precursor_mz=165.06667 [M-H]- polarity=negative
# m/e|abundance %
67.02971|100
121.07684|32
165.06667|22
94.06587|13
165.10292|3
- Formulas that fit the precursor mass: C8H10N2O2 (-1.7 ppm)
- Elemental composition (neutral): C8H10N2O2
- Ion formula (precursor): C8H9N2O2-
- Major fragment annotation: 121.07684 C7H9N2-, 67.02971 C3H3N2-
- Substructure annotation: carboxylic acid, pyrazole
- Compound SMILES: O=C(O)c1ccnn1CC1CC1
- Which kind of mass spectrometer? Orbitrap ID-X
- Which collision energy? NCE 15
